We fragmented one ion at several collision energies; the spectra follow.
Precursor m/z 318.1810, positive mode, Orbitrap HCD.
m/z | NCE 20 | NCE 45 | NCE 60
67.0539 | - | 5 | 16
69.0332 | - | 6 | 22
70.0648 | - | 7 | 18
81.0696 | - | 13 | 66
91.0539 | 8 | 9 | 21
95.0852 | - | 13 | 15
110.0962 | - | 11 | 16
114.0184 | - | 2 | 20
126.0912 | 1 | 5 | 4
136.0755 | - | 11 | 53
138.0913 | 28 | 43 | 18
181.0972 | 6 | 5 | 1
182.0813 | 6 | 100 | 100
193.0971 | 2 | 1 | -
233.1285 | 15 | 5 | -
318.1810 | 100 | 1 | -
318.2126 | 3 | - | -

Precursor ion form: [M+H]+
Major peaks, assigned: 233.1285 C13H17N2O2+, 138.0913 C8H12NO+, 136.0755 C8H10NO+, 110.0962 C7H12N+, 95.0852 C7H11+, 91.0539 C7H7+, 81.0696 C6H9+, 70.0648 C4H8N+
Neutral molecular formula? C17H23N3O3
Canonical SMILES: O=C(c1coc(C2CCCC2)n1)N1CCC(N2CCCC2=O)C1
Known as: 1'-(2-cyclopentyl-1,3-oxazole-4-carbonyl)-[1,3'-bipyrrolidin]-2-one
